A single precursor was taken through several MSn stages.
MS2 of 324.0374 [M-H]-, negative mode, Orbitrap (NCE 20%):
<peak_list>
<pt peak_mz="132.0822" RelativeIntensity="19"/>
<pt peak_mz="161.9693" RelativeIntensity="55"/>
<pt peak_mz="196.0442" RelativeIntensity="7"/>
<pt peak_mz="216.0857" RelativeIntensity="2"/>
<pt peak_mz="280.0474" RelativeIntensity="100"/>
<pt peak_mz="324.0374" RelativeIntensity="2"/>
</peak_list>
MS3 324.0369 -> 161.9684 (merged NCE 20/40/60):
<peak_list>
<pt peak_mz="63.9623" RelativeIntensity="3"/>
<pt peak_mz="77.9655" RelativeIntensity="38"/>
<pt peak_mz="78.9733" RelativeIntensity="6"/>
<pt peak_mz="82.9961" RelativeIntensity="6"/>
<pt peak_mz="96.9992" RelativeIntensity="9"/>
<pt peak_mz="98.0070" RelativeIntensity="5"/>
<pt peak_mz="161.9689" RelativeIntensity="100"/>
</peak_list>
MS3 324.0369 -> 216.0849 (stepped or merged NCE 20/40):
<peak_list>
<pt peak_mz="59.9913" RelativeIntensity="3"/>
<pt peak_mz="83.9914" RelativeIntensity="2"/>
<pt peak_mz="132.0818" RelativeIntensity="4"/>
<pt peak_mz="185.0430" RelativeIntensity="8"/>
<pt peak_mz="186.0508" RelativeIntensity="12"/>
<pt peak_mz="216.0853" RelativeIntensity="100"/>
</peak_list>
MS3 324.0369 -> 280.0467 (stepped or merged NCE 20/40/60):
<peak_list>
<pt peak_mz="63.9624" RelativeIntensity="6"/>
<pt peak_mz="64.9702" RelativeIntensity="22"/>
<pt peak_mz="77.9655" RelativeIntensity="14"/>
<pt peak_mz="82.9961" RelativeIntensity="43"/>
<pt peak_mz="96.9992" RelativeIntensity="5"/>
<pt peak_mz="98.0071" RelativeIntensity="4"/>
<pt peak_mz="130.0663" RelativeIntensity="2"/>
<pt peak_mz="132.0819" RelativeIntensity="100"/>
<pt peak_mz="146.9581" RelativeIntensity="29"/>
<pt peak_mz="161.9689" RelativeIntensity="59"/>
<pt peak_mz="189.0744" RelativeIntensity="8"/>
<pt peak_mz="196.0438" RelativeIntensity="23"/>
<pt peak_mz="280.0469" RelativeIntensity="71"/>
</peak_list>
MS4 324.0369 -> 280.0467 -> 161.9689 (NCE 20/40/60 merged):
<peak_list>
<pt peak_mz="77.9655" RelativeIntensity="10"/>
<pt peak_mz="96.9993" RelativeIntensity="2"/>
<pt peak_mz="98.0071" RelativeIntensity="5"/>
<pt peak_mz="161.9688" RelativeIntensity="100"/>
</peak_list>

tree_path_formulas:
C14H14NO4S2- -(C10H10O2)-> C4H4NO2S2-
C14H14NO4S2- -(CO2)-> C13H14NO2S2- -(C9H10)-> C4H4NO2S2-
FORMULA: C14H15NO4S2
SMILES: O=C(O)Cc1ccc(CCNS(=O)(=O)c2ccsc2)cc1
